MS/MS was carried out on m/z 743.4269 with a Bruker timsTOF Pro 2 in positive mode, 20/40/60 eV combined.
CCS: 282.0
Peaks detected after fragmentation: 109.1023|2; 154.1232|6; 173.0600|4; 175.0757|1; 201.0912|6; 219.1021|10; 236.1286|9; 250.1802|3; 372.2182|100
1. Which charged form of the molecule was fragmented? [2M+H]+
2. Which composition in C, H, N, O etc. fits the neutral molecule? C22H29NO4
3. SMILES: O=C(CC1CC2CCC1C2)NCC1(c2ccc3c(c2)OCO3)CCOCC1
